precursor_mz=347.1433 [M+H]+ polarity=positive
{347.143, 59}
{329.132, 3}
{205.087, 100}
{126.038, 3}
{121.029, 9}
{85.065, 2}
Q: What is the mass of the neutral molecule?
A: 346.1351
Q: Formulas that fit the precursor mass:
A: C15H20F6O2 (-2.1 ppm), C23H19FO2 (-2.6 ppm), C18H22N2O3S (+2.6 ppm), C23H22OS (-9.0 ppm); 79 CHNOPSFCl formulas within 10 ppm
Q: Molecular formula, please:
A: C18H22N2O3S
Q: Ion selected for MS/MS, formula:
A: C18H23N2O3S+
Q: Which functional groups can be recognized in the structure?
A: amide; benzene ring; thiazole
Q: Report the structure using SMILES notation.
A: Cc1nc(CCNC(=O)c2ccc(OCC3CCCO3)cc2)cs1
Q: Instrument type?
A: Bruker timsTOF Pro 2
Q: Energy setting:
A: 20 eV
Q: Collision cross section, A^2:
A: 191.6
